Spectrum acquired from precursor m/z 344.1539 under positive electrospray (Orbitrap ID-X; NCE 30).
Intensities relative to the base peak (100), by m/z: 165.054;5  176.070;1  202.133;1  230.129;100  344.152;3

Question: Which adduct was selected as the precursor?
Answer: [M+H]+
Question: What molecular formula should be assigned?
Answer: C17H21N5OS
Question: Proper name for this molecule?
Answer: 1-{5H,6H,7H-cyclopenta[c]pyridazin-3-yl}-N-(4-methyl-1,3-thiazol-2-yl)piperidine-3-carboxamide
Question: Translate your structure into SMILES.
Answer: Cc1csc(NC(=O)C2CCCN(c3cc4c(nn3)CCC4)C2)n1
